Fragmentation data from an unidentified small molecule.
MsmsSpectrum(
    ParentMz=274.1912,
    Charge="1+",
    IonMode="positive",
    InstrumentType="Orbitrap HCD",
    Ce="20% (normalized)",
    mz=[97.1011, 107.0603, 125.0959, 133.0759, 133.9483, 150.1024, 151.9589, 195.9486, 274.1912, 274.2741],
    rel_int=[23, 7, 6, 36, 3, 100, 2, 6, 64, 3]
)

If [M+H]+ is correct, the neutral compound is 274.1912 - 1.0073 = 273.1839 Da.
Note: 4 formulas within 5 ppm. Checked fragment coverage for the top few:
C16H23N3O -0.7 ppm, 94%
C11H23F4N3 +4.1 ppm, 0%
C13H24FN3O2 -4.9 ppm, 15%
C9H20FN9 +5.0 ppm, 71%
The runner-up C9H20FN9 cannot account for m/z 125.0959, which C16H23N3O explains as C8H13O+.
The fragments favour C16H23N3O (-0.7 ppm; RDBE 7).
My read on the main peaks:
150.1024 C8H12N3+, loss of C8H12O
133.0759 C8H9N2+, loss of C8H15NO
125.0959 C8H13O+, loss of C8H11N3
107.0603 C6H7N2+, loss of C10H17NO
97.1011 C7H13+, loss of C9H11N3O
Candidate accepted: CC1(C)CCC(C(=O)NC2(c3ncccn3)CCC2)C1, C16H23N3O.
